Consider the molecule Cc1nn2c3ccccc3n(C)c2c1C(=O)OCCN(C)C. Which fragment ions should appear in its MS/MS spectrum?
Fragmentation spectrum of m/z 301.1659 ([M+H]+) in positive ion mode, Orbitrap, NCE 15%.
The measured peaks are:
72.080 : 22 C4H10N+
212.082 : 100 C12H10N3O+
256.108 : 9 C14H14N3O2+
301.166 : 28 C16H21N4O2+
